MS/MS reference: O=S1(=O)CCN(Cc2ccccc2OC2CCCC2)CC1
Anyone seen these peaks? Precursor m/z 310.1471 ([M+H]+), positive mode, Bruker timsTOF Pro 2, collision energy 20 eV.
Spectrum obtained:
107.0496 (100, C7H7O+), 175.1125 (60, C12H15O+), 310.1477 (4, C16H24NO3S+)
Collision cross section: 170.7
